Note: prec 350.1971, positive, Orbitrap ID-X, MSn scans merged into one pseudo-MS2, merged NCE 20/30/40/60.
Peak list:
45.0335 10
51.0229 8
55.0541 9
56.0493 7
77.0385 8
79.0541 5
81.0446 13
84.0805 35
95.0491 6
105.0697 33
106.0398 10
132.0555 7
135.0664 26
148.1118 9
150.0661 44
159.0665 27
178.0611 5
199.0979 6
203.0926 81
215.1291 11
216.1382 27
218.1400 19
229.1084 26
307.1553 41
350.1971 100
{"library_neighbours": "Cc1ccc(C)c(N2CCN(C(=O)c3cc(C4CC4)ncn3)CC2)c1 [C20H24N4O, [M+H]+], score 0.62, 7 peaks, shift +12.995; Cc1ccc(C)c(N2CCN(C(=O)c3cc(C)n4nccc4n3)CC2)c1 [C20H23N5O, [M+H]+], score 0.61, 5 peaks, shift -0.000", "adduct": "[M+H]+", "candidate_formulas": "C20H23N5O (-1.3 ppm), C14H28ClF4N3 (-2.8 ppm), C17H32FNOS2 (-3.2 ppm); 13 CHNOPSFCl formulas within 5 ppm", "formula": "C20H23N5O", "precursor_ion": "C20H24N5O+", "smiles": "CC(C(=O)N1CCC(Nc2cccn3ncnc23)CC1)c1ccccc1", "name": "2-PHENYL-1-[4-({[1,2,4]TRIAZOLO[1,5-A]PYRIDIN-8-YL}AMINO)PIPERIDIN-1-YL]PROPAN-1-ONE"}
